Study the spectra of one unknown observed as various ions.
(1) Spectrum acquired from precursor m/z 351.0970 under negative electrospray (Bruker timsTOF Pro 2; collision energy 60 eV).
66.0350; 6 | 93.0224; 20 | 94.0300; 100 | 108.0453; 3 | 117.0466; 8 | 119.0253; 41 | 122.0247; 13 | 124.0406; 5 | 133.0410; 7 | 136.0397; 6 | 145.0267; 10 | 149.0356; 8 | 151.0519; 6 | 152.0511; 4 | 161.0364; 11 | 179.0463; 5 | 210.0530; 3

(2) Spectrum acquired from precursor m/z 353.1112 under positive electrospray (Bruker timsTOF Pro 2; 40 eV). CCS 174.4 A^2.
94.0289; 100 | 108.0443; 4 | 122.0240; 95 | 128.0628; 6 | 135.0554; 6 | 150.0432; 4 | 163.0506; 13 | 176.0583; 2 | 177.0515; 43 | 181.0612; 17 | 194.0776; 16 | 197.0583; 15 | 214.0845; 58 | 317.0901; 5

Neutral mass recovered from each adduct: 352.1043 from 351.0970 as [M-H]-; 352.1039 from 353.1112 as [M+H]+.
Question: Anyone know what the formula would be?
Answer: C17H15F3N2O3
Question: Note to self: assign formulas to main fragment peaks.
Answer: from the [M-H]- precursor, 145.0267 C7H4F3-; 122.0247 C6H4NO2-; 119.0253 C6H3N2O-; 94.0300 C5H4NO-; 93.0224 C5H3NO-
Question: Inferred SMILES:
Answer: O=C(c1ncccc1O)N1CC(O)CC1c1ccc(C(F)(F)F)cc1
